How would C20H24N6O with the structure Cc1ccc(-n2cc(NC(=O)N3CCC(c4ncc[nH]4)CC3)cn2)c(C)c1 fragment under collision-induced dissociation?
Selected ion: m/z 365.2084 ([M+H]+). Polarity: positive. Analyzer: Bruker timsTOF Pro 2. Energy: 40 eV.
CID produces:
<peaks>
  135.0925:23
  150.1032:7
  152.1191:34
  171.0914:18
  178.0985:48
  187.0888:8
  199.0750:26
  214.0984:100
</peaks>
CCS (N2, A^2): 198.1
